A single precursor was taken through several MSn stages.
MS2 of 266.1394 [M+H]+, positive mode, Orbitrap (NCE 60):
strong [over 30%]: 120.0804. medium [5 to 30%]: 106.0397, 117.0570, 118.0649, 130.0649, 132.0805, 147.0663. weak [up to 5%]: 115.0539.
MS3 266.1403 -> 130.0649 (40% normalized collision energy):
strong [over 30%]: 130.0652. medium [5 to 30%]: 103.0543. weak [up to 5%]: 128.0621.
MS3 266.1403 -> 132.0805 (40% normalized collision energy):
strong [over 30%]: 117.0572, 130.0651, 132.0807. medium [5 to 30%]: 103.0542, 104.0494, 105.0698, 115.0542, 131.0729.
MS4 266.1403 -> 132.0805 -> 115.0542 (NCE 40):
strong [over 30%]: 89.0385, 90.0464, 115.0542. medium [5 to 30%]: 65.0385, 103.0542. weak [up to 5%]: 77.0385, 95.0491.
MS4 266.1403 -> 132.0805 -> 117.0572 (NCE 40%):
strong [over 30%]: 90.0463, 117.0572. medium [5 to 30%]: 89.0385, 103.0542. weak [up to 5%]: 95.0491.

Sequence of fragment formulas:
C15H16N5+ -(C6H8N4)-> C9H8N+
C15H16N5+ -(C6H6N4)-> C9H10N+ -(H3N)-> C9H7+
C15H16N5+ -(C6H6N4)-> C9H10N+ -(CH3)-> C8H7N+
Chemical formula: C15H15N5. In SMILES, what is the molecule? N#Cc1cncc(N2CCCC(c3ccncc3)C2)n1.
